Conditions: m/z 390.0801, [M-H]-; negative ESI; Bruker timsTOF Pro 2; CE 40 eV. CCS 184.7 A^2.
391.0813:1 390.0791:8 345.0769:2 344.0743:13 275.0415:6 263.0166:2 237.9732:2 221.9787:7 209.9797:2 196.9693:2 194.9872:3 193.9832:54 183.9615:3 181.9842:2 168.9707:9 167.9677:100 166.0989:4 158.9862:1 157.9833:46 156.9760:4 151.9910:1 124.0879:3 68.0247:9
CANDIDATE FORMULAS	C17H18ClN5O2S (+1.0 ppm), C17H20F3NO2S2 (-3.5 ppm), C9H23Cl2N9S2 (-5.4 ppm), C12H16Cl2FN9O (+8.9 ppm), C11H16F3N3O9 (+9.0 ppm); 154 CHNOPSFCl formulas within 10 ppm
FORMULA	C17H18ClN5O2S
PRECURSOR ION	C17H17ClN5O2S-
GROUPS	amide, lactam, thioether, benzene ring, piperidine, aryl chloride
SMILES	n1cnn(C2CCN(C(=O)CC3Sc4ccc(Cl)cc4NC3=O)CC2)c1
